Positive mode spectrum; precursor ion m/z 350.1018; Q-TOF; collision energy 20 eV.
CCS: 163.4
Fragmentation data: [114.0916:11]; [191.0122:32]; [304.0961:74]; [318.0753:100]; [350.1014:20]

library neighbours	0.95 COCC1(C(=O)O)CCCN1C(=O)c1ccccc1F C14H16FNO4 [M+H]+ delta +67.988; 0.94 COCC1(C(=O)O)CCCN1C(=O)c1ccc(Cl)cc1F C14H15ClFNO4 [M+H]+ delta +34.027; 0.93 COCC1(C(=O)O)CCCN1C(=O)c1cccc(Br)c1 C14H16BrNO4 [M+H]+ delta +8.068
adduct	[M+H]+
formula	C15H15F4NO4
smiles	COCC1(C(=O)O)CCCN1C(=O)c1ccc(F)cc1C(F)(F)F
